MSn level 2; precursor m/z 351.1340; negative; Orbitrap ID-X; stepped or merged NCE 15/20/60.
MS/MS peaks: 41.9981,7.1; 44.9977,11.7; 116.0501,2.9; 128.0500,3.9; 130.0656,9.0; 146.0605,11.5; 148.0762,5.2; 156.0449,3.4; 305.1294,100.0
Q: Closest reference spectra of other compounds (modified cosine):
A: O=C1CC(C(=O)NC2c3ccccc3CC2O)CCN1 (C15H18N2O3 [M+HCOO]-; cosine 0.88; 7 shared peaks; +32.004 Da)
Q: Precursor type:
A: [M+HCOO]-
Q: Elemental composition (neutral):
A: C19H18N2O2
Q: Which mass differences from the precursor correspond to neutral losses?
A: CH2O2 (formic acid from the adduct) to 305.1294
Q: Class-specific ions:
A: 41.9981 = cyanate
Q: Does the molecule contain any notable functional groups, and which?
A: amide, alcohol, benzene ring, indole
Q: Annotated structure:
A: O=C(Cc1c[nH]c2ccccc12)NC1c2ccccc2CC1O
Q: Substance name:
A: N-[(1R,2S)-2-hydroxy-2,3-dihydro-1H-inden-1-yl]-2-(1H-indol-3-yl)acetamide
